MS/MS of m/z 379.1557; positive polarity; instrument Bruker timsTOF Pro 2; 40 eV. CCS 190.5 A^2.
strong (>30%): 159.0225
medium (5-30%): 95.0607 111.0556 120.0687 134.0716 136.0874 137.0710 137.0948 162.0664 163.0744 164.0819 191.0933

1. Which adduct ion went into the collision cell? [M+H]+
2. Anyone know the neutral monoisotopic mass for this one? 378.1474
3. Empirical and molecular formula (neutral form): C16H22N6O3S
4. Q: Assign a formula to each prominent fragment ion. 191.0933 C9H11N4O+; 164.0819 C8H10N3O+; 162.0664 C8H8N3O+; 159.0225 C5H7N2O2S+; 137.0710 C7H9N2O+; 136.0874 C7H10N3+; 120.0687 C7H8N2+; 95.0607 C5H7N2+
5. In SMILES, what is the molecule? Cc1c(S(=O)(=O)NC2CC(=O)N(C3CC3)C2c2ccnn2C)cnn1C
